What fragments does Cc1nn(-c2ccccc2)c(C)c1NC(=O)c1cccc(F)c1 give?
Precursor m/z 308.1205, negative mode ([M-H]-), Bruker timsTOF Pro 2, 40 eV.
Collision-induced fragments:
75.025/303; 95.031/999; 136.053/87
138.036/97; 143.062/81; 150.036/37
157.041/215; 171.055/44; 198.067/55
252.071/141; 308.119/62
CCS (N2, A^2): 179.0
